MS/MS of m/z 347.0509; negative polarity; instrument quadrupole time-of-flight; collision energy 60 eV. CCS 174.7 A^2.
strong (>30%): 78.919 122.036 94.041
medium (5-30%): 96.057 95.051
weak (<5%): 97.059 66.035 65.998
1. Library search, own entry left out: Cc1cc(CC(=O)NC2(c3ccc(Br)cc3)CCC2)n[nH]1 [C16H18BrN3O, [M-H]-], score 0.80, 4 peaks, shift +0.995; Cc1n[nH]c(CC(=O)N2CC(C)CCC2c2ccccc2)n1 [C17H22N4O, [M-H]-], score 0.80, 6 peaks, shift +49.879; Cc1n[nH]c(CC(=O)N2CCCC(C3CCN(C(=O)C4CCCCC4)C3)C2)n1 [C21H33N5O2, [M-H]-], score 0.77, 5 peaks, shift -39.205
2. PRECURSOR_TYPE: [M-H]-
3. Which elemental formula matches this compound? C15H17BrN4O
4. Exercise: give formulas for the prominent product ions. 122.036 C5H4N3O-, 96.057 C4H6N3-, 95.051 C6H7O-, 94.041 C4H4N3-, 78.919 Br-
5. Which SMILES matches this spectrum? Cc1n[nH]c(CC(=O)N2CC(Cc3ccc(Br)cc3)C2)n1
6. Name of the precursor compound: 1-{3-[(4-bromophenyl)methyl]azetidin-1-yl}-2-(3-methyl-1H-1,2,4-triazol-5-yl)ethan-1-one
